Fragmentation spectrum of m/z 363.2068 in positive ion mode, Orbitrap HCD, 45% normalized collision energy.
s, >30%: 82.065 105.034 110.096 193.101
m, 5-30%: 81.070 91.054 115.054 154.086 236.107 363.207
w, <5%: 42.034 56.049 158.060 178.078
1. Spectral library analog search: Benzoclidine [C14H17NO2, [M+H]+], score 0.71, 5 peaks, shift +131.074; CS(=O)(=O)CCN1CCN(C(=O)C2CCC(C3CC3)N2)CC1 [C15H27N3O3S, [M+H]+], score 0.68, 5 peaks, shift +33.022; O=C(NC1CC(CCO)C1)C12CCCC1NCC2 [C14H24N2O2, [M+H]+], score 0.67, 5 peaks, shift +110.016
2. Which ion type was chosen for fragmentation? [M+H]+
3. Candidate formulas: C23H26N2O2 (+0.3 ppm), C15H28ClFN6O (-0.5 ppm), C13H24F2N8O2 (+1.4 ppm), C10H25F3N8O3 (-1.8 ppm), C15H30N4O4S (+2.1 ppm); 22 CHNOPSFCl formulas within 5 ppm
4. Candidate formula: C23H26N2O2
5. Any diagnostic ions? 91.054 = benzyl/tropylium
6. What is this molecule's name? Solifenacin
7. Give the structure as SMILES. c1ccccc1C1c2ccccc2CCN1C(=O)OC1CN2CCC1CC2
